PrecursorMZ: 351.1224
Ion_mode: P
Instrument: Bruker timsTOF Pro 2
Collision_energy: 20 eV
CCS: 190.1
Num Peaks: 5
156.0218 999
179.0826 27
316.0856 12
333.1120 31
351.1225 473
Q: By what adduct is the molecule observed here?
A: [M+H]+
Q: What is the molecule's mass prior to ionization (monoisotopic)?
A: 350.1146
Q: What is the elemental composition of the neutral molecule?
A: C16H19ClN4O3
Q: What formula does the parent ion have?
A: C16H20ClN4O3+
Q: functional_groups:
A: amide; methoxy; pyridine; pyrazole; aryl chloride
Q: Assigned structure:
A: COc1ncc(CNC(=O)c2n[nH]c3c2CC(C)OC3C)cc1Cl
